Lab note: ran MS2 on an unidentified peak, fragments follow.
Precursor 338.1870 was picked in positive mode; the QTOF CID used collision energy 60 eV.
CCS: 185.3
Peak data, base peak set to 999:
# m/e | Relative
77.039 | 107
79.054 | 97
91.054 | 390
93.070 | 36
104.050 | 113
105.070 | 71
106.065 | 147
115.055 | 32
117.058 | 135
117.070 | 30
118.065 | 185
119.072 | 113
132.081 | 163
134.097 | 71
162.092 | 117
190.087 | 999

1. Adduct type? [M+H]+
2. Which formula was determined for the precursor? C20H24N3O2+
3. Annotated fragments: 190.087 C11H12NO2+; 132.081 C9H10N+; 118.065 C8H8N+
4. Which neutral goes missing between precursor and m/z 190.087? C9H12N2
5. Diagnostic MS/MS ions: 77.039 = phenyl
6. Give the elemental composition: C20H23N3O2
7. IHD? 11
8. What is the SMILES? O=C(c1ccc(N2CCOCC2)cc1)N(Cc1ccccn1)C1CC1
9. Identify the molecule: N-cyclopropyl-4-(morpholin-4-yl)-N-[(pyridin-2-yl)methyl]benzamide
